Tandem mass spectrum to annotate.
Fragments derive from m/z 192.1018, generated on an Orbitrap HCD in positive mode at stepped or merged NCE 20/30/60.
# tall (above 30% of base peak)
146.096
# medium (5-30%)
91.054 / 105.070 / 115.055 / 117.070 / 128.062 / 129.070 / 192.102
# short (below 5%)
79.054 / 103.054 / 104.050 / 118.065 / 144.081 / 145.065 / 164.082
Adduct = [M+H]+
Formula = C11H13NO2
Smiles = O=C(O)C1NCCC1c1ccccc1
